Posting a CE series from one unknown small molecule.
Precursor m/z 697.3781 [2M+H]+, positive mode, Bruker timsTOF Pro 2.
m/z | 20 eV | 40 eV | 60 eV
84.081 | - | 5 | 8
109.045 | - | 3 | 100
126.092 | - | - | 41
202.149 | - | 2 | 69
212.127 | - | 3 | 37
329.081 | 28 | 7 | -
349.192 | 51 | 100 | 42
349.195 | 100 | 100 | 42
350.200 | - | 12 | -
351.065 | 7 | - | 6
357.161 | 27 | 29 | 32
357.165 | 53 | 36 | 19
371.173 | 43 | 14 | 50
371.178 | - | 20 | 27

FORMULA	C19H25FN2O3
SMILES	CC1(C(=O)N2CCCC(OCc3ccccc3F)C2)CCC(=O)NC1
